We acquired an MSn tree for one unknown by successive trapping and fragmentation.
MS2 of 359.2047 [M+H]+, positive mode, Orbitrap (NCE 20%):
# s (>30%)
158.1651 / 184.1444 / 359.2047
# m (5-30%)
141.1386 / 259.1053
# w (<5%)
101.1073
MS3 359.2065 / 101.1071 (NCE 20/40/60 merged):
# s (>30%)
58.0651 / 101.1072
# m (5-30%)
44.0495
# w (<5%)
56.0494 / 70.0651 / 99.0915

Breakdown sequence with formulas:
C17H26F3N4O+, minus C12H13F3N2O gives C5H13N2+
{"formula": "C17H25F3N4O", "smiles": "CC(CN1CCN(C)CC1)NC(=O)NCc1cccc(C(F)(F)F)c1"}
